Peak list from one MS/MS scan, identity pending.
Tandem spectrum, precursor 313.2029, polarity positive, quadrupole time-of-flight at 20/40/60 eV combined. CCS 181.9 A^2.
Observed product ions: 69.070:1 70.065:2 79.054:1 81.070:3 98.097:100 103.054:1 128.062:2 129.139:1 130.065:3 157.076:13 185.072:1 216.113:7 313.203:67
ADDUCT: [M+H]+
FORMULA: C18H24N4O
SMILES: CN(C(=O)Cc1ccc(-n2cccn2)cc1)C1CCCNCC1
